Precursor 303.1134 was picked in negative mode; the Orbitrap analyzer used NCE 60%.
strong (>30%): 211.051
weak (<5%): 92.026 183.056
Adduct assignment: [M-H]-. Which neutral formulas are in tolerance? C19H16N2O2 (-1.6 ppm), C11H18ClFN6O (-2.6 ppm), C12H21FN4S2 (+5.0 ppm); 21 CHNOPSFCl formulas within 5 ppm. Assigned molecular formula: C19H16N2O2. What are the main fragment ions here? 211.051 C12H7N2O2-. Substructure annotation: amide; benzene ring; pyridine. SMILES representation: O=C(Nc1cccnc1)c1ccc(OCc2ccccc2)cc1.
